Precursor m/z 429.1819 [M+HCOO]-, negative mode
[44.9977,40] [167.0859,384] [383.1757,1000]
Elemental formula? C25H24N2O2
Which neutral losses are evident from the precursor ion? CH2O2 (formic acid from the adduct) to 383.1757
Inferred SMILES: CC(=O)N1CCCc2cc(NC(=O)Cc3ccc(-c4ccccc4)cc3)ccc21
Instrument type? Orbitrap ID-X
Which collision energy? NCE 20
